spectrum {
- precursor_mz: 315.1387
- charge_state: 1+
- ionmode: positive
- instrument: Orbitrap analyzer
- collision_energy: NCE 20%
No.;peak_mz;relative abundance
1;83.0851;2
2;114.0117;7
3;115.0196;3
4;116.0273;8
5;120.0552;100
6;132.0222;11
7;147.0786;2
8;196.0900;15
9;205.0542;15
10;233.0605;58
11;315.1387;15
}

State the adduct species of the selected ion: [M+H]+
Give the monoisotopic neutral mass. 314.1314
Elemental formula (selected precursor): C15H19N6S+
Propose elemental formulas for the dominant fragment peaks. 233.0605 C9H9N6S+, 196.0900 C9H14N3S+, 120.0552 C6H6N3+, 116.0273 C3H6N3S+, 114.0117 C3H4N3S+
Q: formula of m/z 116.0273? C3H6N3S+
Seeing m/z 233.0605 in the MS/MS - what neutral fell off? C6H10
Chemical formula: C15H18N6S
What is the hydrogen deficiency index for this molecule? 10
Detected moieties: benzene ring
Please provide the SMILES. S=c1[nH]nc(Cn2nnc3ccccc32)n1C1CCCCC1
Structure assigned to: 5-(1H-1,2,3-benzotriazol-1-ylmethyl)-4-cyclohexyl-2,4-dihydro-3H-1,2,4-triazole-3-thione
